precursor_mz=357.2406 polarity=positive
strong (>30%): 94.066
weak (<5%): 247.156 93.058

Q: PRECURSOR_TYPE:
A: [M+H]+
Q: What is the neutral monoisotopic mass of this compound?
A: 356.2325
Q: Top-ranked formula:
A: C19H28N6O
Q: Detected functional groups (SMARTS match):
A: secondary amine, piperidine, morpholine, pyrimidine
Q: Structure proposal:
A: Cn1cccc1CNC1CCCN(c2cc(N3CCOCC3)ncn2)C1
Q: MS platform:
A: Bruker timsTOF Pro 2
Q: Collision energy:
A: 40 eV
Q: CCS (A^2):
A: 187.3
